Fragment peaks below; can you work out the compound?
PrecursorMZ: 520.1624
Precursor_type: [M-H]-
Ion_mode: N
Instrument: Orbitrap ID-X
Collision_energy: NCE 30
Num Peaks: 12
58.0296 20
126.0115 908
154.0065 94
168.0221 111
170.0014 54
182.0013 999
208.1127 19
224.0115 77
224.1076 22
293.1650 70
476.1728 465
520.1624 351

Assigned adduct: [M-H]-. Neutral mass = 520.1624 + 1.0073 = 521.1697 Da.
Mass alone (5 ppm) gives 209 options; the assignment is C28H28ClN3O5, error -4.0 ppm, RDBE 16.
How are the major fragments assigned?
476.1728 C27H27ClN3O3-, loss of carbon dioxide (CO2)
182.0013 C8H5ClNO2-, loss of C20H22N2O3
168.0221 C8H7ClNO-, loss of C20H20N2O4
154.0065 C7H5ClNO-, loss of C21H22N2O4
126.0115 C6H5ClN-, loss of C22H22N2O5
Fragmentation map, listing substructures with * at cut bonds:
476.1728 *c1cc(Cl)ccc1NC(=O)COCC(=O)N1CCN(C(c2ccccc2)c2ccccc2)CC1
168.0221 *CC(=O)Nc1ccc(Cl)cc1*
126.0115 *Nc1ccc(Cl)cc1*
Answer: C28H28ClN3O5, O=C(COCC(=O)N1CCN(C(c2ccccc2)c2ccccc2)CC1)Nc1ccc(Cl)cc1C(=O)O
